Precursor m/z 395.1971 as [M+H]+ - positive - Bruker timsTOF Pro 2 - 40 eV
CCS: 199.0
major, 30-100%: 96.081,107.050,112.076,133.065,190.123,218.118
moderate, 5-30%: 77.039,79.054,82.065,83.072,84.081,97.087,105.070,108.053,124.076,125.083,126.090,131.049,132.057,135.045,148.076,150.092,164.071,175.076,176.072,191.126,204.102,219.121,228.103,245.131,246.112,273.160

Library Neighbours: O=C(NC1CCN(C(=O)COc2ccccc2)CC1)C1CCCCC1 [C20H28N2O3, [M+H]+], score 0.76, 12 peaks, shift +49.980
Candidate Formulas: C15H28ClFN6O3 (+0.7 ppm), C23H26N2O4 (+1.4 ppm), C12H27F4N6O2P (+7.4 ppm); 89 CHNOPSFCl formulas within 10 ppm
Formula: C23H26N2O4
Fragments: 218.118 C13H16NO2+; 190.123 C12H16NO+; 133.065 C9H9O+; 107.050 C7H7O+; 96.081 C6H10N+
Groups: amide; benzene ring; piperidine
Smiles: O=C(NC1COc2ccccc2C1)C1CCN(C(=O)COc2ccccc2)CC1
